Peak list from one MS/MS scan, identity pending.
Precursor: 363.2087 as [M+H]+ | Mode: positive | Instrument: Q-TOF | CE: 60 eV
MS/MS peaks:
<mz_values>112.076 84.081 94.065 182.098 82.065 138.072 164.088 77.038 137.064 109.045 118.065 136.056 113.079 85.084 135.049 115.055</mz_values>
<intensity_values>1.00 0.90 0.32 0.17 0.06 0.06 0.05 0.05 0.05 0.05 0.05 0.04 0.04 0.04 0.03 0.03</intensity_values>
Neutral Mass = 362.2006
Precursor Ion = C20H28FN2O3+
Diagnostic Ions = 109.045 = fluorobenzyl; 84.081 = tetrahydropyridinium (piperidine type); 77.038 = phenyl
Formula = C20H27FN2O3
Smiles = C1(C(=O)N2CCOC(c3cccc(F)c3)C2)CCN(C(=O)C(C)C)CC1
